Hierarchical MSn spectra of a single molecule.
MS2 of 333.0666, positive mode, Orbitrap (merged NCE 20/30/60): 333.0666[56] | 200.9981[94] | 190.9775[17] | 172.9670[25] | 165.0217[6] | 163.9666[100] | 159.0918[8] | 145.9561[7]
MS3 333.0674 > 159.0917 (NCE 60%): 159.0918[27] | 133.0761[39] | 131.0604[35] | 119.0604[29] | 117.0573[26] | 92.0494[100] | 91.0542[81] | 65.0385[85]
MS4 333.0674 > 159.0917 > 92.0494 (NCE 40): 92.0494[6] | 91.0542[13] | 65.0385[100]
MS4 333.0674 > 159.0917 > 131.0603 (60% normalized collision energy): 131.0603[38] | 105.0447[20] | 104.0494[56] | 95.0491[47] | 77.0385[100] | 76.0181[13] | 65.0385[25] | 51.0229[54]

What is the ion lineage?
C16H15Cl2N4+ -(C6H4Cl2N2)-> C10H11N2+ -(C2H4)-> C8H7N2+
adduct: [M+H]+
formula: C16H14Cl2N4
smiles: c12ccccc1n(C1CN(c3ncc(Cl)cc3Cl)C1)c(C)n2
